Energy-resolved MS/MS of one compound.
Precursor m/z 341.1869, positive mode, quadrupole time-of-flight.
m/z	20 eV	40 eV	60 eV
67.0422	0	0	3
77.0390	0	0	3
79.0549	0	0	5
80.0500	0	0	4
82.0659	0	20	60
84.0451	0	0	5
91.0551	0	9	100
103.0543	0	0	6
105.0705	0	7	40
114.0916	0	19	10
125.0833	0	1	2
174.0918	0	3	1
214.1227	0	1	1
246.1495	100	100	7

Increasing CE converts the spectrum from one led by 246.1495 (C15H20NO2+) to one led by 91.0551 (C7H7+).
Which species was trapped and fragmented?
[M+H]+
Which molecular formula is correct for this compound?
C20H24N2O3
Write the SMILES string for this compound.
COC1CC(COc2cccnc2)N(C(=O)CCc2ccccc2)C1
